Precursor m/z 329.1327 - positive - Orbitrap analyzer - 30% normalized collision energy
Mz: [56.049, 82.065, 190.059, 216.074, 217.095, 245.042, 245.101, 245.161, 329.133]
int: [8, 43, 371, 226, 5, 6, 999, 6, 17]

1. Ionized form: [M+H]+
2. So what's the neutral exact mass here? 328.1259
3. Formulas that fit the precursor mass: C13H23F2O5P (+0.9 ppm), C13H15F3N6O (-1.6 ppm), C9H21ClN6O5 (-2.4 ppm); 29 CHNOPSFCl formulas within 5 ppm
4. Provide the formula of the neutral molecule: C13H15F3N6O
5. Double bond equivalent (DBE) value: 8
6. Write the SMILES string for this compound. Cc1nnc(CN2CCN(c3ccc(C(F)(F)F)nn3)CC2)o1
